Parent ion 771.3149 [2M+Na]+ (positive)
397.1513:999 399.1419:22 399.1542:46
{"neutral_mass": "374.1622", "formula": "C18H23ClN6O", "instrument": "Bruker timsTOF Pro 2", "collision_energy": "20 eV", "ccs": "258.3"}
